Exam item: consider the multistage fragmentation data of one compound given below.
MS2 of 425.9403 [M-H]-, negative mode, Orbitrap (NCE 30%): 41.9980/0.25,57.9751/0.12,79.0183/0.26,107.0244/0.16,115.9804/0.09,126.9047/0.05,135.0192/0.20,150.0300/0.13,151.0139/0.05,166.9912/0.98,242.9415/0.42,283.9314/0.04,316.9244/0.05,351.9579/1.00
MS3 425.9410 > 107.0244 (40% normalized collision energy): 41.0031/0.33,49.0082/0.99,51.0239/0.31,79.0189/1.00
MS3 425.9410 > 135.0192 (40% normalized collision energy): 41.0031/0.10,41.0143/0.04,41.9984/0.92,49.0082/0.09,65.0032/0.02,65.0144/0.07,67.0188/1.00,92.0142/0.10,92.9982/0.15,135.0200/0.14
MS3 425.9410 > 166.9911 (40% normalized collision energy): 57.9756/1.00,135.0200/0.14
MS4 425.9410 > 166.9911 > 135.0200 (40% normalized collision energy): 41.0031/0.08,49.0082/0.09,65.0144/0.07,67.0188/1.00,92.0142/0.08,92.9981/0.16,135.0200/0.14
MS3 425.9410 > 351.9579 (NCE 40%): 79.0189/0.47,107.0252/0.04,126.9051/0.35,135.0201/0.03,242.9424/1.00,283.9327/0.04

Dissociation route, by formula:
C14H9IN3O3S- -(C9H6INO2S)-> C5H3N2O-
C14H9IN3O3S- -(C8H6INOS)-> C6H3N2O2-
C14H9IN3O3S- -(C8H6INO)-> C6H3N2O2S- -(S)-> C6H3N2O2-
FORMULA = C14H10IN3O3S
SMILES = O=C(CSc1nnc(-c2ccco2)o1)Nc1ccc(I)cc1
NAME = 2-{[5-(2-furyl)-1,3,4-oxadiazol-2-yl]sulfanyl}-N-(4-iodophenyl)acetamide
